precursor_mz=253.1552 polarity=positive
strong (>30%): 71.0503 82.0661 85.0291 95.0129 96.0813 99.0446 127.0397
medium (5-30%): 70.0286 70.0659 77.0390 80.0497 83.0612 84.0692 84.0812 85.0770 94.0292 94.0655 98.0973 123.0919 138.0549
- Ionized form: [M+H]+
- Formula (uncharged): C13H20N2O3
- Substructure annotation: ester; amide; methoxy; tertiary amine; piperazine
- 2D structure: COC(=O)C1CC1C(=O)N1CCN(C2CC2)CC1
- MS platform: Bruker timsTOF Pro 2
- Energy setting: 60 eV
- CCS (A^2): 151.6
